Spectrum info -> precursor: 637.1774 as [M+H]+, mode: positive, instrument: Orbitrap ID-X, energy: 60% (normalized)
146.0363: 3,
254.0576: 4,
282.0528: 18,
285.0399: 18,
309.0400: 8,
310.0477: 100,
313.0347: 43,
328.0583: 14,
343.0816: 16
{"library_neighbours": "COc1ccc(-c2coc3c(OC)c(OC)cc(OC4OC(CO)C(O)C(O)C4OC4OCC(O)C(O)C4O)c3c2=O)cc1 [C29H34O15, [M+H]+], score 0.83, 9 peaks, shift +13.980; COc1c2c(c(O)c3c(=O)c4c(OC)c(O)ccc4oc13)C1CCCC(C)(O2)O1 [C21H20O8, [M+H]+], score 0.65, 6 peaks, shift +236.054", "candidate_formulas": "C39H25FN2O6 (+0.7 ppm), C36H30Cl2N4O3 (+1.0 ppm), C18H32Cl2F6N10O2S (-1.6 ppm), C29H32O16 (+1.7 ppm); 542 CHNOPSFCl formulas within 5 ppm", "formula": "C29H32O16", "fragments": "343.0816 C18H15O7+; 328.0583 C17H12O7+; 313.0347 C16H9O7+; 310.0477 C17H10O6+; 309.0400 C17H9O6+; 285.0399 C15H9O6+; 282.0528 C16H10O5+", "smiles": "COc1c(OC2OC(COC3OCC(O)(CO)C3O)C(O)C(O)C2O)cc2occ(-c3ccc4c(c3)OCO4)c(=O)c2c1OC"}
